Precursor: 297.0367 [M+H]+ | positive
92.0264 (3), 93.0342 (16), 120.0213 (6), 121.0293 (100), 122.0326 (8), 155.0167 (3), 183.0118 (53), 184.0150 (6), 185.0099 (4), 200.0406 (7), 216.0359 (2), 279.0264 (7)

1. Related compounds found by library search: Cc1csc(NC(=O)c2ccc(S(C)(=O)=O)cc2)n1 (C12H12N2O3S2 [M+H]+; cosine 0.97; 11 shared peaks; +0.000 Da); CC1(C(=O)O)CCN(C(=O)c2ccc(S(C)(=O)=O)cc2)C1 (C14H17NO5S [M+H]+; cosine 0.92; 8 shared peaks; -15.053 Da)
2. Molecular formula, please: C12H12N2O3S2
3. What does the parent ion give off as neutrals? H2O (water) to 279.0264
4. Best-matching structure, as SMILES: Cc1cnc(NC(=O)c2ccc(S(C)(=O)=O)cc2)s1
5. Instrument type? Bruker timsTOF Pro 2
6. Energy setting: 40 eV
7. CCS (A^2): 171.3
